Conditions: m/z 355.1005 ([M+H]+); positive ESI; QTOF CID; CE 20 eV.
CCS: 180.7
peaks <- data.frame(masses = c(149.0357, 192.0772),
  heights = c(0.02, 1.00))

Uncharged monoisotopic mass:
354.0940
Top-ranked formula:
C15H13F3N4O3
Product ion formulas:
192.0772 C9H10N3O2+
Equivalents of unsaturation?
10
Proposed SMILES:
N(CCOc1ccc(C(F)(F)F)cn1)C(=O)c1ccc(C(N)=O)cn1
